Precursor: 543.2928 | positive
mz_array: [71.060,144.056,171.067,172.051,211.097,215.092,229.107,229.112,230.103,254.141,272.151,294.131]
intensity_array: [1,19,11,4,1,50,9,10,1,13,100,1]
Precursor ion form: [2M+H]+. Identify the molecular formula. C14H17N5O. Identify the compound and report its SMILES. CC1CN(C(=O)c2cc(-n3cccn3)ccn2)CCN1. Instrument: Bruker timsTOF Pro 2. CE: 20/40/60 eV combined. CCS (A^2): 241.6.
